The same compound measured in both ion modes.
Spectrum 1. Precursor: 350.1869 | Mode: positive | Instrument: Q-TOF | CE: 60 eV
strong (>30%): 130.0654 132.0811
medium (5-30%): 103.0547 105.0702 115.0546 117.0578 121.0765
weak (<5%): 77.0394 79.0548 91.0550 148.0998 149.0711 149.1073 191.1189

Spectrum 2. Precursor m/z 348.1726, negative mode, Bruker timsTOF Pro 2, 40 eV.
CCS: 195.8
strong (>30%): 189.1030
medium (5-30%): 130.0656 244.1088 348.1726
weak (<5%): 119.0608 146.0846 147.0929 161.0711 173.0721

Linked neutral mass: 349.1796 from 350.1869 as [M+H]+; 349.1799 from 348.1726 as [M-H]-
formula	C21H23N3O2
fragments	from the [M-H]- precursor, 244.1088 C13H14N3O2-, 189.1030 C11H13N2O-, 130.0656 C9H8N-
smiles	CC(=O)N1CCCc2cc(NC(=O)C3Cc4ccccc4CN3)ccc21
